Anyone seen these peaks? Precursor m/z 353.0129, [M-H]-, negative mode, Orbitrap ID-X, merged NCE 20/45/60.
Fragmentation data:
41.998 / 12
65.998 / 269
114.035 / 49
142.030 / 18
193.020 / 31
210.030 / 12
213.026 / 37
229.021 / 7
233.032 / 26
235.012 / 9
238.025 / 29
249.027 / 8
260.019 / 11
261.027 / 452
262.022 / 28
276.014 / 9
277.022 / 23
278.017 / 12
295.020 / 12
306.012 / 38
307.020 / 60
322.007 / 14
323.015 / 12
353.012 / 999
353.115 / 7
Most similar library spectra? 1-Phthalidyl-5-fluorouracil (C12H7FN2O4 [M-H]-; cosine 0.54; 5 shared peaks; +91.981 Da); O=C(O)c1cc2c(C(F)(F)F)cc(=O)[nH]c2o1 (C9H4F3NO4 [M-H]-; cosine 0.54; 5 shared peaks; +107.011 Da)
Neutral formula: C13H5F3N4O5
Peak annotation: 307.020 C13H4F3N3O3-, 306.012 C13H3F3N3O3-, 261.027 C13H4F3N2O-
Give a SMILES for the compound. N#Cc1c(C(F)(F)F)c([N+](=O)[O-])c(-c2cccc([N+](=O)[O-])c2)[nH]c1=O
Compound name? SynuClean-D
